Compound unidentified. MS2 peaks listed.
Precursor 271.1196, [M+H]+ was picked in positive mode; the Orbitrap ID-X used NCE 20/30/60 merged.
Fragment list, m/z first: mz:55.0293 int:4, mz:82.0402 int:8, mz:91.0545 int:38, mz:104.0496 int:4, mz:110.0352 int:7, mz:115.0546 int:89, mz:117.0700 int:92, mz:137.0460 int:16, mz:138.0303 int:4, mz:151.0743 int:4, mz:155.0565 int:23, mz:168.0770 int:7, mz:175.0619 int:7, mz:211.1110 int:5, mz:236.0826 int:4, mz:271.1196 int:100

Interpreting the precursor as [M+H]+ gives M = 271.1196 - 1.0073, i.e. 270.1123 Da.
A 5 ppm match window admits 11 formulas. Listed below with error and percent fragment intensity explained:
C6H16ClFN8O +1.3 ppm, 87%
C11H15FN4O3 -1.8 ppm, 95%
C14H14N4O2 +2.4 ppm, 99%
C12H19N2O3P -3.7 ppm, 73%
Fragment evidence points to C14H14N4O2; deviation +2.4 ppm, 10 rings plus double bonds.
Subformula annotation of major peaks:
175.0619 C8H7N4O+, loss of C6H8O
155.0565 C5H7N4O2+, loss of C9H8
137.0460 C5H5N4O+, loss of C9H10O
117.0700 C9H9+, loss of C5H6N4O2
115.0546 C9H7+, loss of C5H8N4O2
110.0352 C4H4N3O+, loss of C10H11NO
91.0545 C7H7+, loss of C7H8N4O2
Assign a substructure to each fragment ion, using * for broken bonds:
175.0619 *NC(=O)c1cnc(NC2(*)CC2)nc1
155.0565 *Nc1ncc(C(=O)NO)cn1
137.0460 *NC(=O)c1cnc(N*)nc1
117.0700 *C1(c2ccccc2)CC1
Output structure O=C(NO)c1cnc(NC2(c3ccccc3)CC2)nc1, formula C14H14N4O2.
